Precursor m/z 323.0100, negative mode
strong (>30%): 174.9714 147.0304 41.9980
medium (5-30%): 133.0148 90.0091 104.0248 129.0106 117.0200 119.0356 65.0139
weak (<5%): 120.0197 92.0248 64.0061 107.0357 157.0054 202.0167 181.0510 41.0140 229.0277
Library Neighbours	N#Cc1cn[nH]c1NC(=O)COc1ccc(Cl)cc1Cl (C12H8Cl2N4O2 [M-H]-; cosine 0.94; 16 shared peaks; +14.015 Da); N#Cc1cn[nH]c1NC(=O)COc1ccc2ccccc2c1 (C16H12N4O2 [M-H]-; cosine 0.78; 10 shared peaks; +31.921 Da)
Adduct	[M-H]-
Formula	C13H10Cl2N4O2
Fragments	174.9714 C7H5Cl2O-; 147.0304 C6H3N4O-; 133.0148 C5HN4O-; 90.0091 C4N3-; 41.9980 CNO-
Diagnostic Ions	41.9980 = cyanate
Rdbe	10
Smiles	Cc1cc(Cl)cc(Cl)c1OCC(=O)Nc1[nH]ncc1C#N
Instrument	Orbitrap ID-X
Collision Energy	NCE 60
